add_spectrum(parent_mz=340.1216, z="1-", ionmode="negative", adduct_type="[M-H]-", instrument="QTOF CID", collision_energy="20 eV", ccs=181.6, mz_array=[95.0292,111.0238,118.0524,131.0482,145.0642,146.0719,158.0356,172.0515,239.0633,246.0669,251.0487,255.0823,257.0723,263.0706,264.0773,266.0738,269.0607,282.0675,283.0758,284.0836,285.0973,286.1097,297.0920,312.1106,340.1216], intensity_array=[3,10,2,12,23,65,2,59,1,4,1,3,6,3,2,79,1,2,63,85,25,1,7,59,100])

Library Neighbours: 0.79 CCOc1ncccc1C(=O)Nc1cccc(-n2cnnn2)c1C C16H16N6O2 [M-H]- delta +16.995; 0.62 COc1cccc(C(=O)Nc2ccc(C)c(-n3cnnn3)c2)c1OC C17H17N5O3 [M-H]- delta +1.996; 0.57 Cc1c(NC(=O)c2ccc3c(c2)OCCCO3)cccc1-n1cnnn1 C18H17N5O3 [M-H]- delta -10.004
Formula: C17H16FN5O2
Smiles: CCOc1c(F)cccc1C(=O)Nc1ccc(C)c(-n2cnnn2)c1
Name: 2-ethoxy-3-fluoro-N-[4-methyl-3-(1H-1,2,3,4-tetrazol-1-yl)phenyl]benzamide
